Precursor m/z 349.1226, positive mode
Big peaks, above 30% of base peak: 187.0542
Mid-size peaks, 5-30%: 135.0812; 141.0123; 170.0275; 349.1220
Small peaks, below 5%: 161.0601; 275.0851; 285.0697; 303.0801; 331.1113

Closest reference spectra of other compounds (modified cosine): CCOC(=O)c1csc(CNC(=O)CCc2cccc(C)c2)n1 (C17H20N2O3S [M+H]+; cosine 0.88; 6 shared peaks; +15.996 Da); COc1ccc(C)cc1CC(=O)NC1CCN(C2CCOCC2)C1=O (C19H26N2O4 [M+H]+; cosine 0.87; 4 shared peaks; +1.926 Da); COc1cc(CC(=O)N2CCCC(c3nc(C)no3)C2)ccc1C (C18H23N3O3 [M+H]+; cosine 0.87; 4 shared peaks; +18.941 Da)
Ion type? [M+H]+
Q: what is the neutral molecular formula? C17H20N2O4S
Molecular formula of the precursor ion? C17H21N2O4S+
Enter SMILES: CCOC(=O)c1csc(CNC(=O)Cc2ccc(C)c(OC)c2)n1
MS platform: Bruker timsTOF Pro 2
Collision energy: 20 eV
Collision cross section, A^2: 188.0
